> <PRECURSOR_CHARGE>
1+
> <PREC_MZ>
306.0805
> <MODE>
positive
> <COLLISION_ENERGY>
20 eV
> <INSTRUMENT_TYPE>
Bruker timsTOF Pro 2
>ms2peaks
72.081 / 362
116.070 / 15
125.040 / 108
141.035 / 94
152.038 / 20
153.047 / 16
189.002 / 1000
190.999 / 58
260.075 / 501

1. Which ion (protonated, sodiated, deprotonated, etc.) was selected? [M+H]+
2. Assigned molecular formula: C12H16FNO5S
3. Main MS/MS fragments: 260.075 C11H15FNO3S+; 189.002 C7H6FO3S+; 125.040 C7H6FO+; 72.081 C4H10N+
4. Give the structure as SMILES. CCCN(CC(=O)O)S(=O)(=O)c1ccc(OC)c(F)c1
5. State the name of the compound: 2-(N-propyl-3-fluoro-4-methoxybenzenesulfonamido)acetic acid
